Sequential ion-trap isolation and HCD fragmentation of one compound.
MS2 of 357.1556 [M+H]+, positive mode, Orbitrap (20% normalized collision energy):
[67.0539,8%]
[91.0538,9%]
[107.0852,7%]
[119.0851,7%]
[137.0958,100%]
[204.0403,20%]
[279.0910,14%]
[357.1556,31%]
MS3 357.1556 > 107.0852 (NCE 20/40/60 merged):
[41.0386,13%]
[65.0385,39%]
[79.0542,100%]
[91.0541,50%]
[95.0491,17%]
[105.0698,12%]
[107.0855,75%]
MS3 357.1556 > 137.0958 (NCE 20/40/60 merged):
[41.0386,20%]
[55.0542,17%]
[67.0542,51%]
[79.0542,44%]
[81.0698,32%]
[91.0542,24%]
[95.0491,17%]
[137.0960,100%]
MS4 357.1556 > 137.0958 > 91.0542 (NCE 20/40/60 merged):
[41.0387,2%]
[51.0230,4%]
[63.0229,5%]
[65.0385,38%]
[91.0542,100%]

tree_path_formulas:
C18H21N4O4+ -(C10H10N4O4)-> C8H11+
C18H21N4O4+ -(C9H8N4O3)-> C9H13O+ -(C2H6O)-> C7H7+
What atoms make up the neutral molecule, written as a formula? C18H20N4O4. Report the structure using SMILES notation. Cc1cc(C(=O)NC2C3CCOC3C23CCC3)nc2[nH]c(=O)[nH]c(=O)c12.
